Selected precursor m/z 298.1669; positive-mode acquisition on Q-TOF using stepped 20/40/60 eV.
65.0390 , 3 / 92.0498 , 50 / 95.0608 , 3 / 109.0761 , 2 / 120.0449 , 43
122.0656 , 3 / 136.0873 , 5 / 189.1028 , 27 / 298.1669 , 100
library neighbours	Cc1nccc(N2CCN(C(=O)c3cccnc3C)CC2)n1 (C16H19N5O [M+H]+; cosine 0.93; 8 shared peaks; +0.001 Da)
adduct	[M+H-H2O]+
neutral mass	315.1695
formula	C16H21N5O2
fragments	189.1028 C11H13N2O+, 136.0873 C7H10N3+, 120.0449 C7H6NO+, 92.0498 C6H6N+, 65.0390 C5H5+
groups	amide, pyridine
smiles	C(C1OCCC1c1ncn[nH]1)N(C)C(=O)c1ccc(C)c(C)n1
